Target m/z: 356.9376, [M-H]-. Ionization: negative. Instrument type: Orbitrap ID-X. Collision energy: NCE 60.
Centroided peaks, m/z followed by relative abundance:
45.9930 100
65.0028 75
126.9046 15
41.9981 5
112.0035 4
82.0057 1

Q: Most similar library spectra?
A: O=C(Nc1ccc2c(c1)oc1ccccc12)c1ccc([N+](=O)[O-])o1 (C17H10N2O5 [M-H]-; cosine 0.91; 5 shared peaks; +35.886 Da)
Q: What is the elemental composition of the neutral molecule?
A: C11H7IN2O4
Q: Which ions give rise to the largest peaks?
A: 126.9046 I-; 112.0035 C4H2NO3-; 65.0028 C4HO-; 45.9930 NO2-; 41.9981 CNO-
Q: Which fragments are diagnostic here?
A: 126.9046 = iodide; 41.9981 = cyanate
Q: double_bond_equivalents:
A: 9
Q: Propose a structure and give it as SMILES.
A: O=C(Nc1ccc(I)cc1)c1ccc([N+](=O)[O-])o1
